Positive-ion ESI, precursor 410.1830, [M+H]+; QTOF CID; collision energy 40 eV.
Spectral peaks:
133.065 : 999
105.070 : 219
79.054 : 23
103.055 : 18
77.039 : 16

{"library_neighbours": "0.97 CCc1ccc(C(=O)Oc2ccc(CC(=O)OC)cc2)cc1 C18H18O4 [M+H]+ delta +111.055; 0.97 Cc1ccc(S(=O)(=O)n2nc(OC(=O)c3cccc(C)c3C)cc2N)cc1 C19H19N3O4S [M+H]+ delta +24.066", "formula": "C21H23N5O4", "rdbe": "13", "smiles": "Cc1cc(C)cc(C(=O)N2CCCC(c3nc(-c4cn(C)c(=O)[nH]c4=O)no3)C2)c1"}
